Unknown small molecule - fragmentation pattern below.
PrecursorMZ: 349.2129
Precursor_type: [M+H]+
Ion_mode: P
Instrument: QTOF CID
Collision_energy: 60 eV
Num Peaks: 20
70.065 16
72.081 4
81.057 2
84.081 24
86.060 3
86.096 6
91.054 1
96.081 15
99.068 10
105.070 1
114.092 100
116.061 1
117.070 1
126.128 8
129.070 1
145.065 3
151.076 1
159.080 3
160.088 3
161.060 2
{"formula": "C19H28N2O4", "groups": "amide, methoxy, tertiary amine, benzene ring, morpholine, pyrrolidine", "smiles": "COc1ccc(C2CCCN2C(=O)CN2CCOC(C)C2)cc1OC"}
